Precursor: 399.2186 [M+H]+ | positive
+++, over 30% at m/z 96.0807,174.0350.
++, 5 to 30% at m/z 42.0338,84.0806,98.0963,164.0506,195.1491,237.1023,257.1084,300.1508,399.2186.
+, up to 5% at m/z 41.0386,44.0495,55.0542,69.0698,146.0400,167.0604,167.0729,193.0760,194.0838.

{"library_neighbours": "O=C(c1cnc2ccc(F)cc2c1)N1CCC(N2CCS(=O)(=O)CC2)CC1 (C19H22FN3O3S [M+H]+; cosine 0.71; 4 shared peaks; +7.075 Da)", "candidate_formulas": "C22H27FN4O2 (-1.2 ppm), C21H31FO6 (+2.2 ppm), C17H36ClN2O4P (+3.0 ppm), C16H32ClFN4O4 (+4.3 ppm); 34 CHNOPSFCl formulas within 5 ppm", "formula": "C22H27FN4O2", "precursor_ion": "C22H28FN4O2+", "smiles": "CN(C(=O)c1cc2cccnc2cc1F)C1CCN(CC(=O)N2CCCC2)CC1", "instrument": "Orbitrap ID-X, MSn scans merged into one pseudo-MS2", "collision_energy": "NCE 20/30/40/60 merged"}
